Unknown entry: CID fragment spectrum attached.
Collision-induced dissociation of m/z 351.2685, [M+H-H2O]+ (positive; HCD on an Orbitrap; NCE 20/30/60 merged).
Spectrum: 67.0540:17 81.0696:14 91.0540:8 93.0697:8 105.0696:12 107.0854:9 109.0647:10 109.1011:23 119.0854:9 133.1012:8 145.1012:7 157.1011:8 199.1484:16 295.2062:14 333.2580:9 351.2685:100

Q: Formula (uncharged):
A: C25H36O2
Q: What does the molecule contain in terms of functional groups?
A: ketone; alcohol
Q: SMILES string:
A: CC(C)=CC=CC(C)C1CCC2(C)CC3C(C)=CC(=O)C3C(CO)=CCC12
Q: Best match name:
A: (6a)-21,21-O-dihydroophiobolin G
